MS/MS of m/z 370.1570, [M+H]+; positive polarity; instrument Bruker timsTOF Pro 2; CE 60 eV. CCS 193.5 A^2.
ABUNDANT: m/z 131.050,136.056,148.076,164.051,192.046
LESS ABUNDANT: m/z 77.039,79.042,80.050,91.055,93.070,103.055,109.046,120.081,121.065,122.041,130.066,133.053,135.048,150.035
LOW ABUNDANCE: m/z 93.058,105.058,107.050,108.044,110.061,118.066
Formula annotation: C20H20FN3O3. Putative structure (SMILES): c12cc(F)c(C(=O)N(C)C3CCOC3c3cccnc3)cc1CCC(=O)N2.
